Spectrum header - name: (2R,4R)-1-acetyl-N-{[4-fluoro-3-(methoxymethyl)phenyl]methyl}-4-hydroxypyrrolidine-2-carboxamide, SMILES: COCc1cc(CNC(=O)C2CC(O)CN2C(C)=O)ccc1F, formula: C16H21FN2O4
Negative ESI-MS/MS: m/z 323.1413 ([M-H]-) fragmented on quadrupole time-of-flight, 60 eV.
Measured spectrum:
[Masse 66.0337, Int. 3 / Masse 66.0360, Int. 4 / Masse 107.0321, Int. 14 / Masse 119.0499, Int. 6 / Masse 136.0541, Int. 5 / Masse 139.0562, Int. 100 / Masse 177.0583, Int. 20 / Masse 178.0662, Int. 3 / Masse 190.0627, Int. 2]
